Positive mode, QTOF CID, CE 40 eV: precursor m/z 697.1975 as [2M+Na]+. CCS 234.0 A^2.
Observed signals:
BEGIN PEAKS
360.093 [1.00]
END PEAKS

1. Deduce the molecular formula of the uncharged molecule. C16H14F3N3O2
2. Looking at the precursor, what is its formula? C32H28F6N6NaO4+
